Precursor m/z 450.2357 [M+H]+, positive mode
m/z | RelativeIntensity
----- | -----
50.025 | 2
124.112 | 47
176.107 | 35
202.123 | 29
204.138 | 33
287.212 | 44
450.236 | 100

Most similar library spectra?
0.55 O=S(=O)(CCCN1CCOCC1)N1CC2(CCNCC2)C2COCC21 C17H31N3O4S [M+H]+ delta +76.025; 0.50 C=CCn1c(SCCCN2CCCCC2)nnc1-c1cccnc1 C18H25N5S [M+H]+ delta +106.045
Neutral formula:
C24H30F3N3O2
Fragment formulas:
287.212 C18H27N2O+, 204.138 C13H18NO+, 202.123 C13H16NO+, 176.107 C11H14NO+, 124.112 C8H14N+
Groups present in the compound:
tertiary amine, benzene ring, pyridine, piperidine, trifluoromethyl
Which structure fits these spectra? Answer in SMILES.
c1cc(OC2CCN(C3CCN(CCOc4ccccc4)CC3)CC2)ncc1C(F)(F)F
Instrument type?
Orbitrap ID-X
Energy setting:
20% (normalized)
